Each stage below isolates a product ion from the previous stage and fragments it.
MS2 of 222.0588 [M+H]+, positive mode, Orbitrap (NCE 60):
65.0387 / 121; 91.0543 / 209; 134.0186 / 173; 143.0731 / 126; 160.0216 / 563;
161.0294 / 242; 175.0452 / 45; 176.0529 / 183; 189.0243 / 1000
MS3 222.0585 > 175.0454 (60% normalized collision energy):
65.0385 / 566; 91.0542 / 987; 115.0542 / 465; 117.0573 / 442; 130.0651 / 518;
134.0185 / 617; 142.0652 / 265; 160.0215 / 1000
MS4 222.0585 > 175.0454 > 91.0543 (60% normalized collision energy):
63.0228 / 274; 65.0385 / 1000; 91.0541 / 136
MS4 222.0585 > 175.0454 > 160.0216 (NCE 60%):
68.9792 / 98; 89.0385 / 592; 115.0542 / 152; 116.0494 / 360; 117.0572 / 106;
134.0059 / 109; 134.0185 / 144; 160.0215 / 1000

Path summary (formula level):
C11H12NO2S+ -(CH3O2)-> C10H9NS+ -(CH3)-> C9H6NS+
Elemental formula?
C11H11NO2S
Canonical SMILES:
Cc1ccc(C)n1-c1ccsc1C(=O)O
Which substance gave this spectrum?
3-(2,5-dimethyl-1H-pyrrol-1-yl)thiophene-2-carboxylic acid
